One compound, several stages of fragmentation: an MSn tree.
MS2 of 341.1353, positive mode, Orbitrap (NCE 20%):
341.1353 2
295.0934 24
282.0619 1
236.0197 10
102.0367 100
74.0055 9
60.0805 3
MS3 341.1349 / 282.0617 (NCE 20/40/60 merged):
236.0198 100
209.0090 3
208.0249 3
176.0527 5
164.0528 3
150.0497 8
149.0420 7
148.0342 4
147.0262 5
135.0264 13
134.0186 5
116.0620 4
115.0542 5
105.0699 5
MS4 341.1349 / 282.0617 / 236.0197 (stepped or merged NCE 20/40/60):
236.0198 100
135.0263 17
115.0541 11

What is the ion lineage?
C16H25N2O2S2+, minus C3H9N gives C13H16NO2S2+, minus C2H6O gives C11H10NOS2+
Adduct	[M+H]+
Formula	C16H24N2O2S2
Smiles	CCOC(=O)c1c(NC(=S)N(C)CC)sc2c1C(C)CCC2
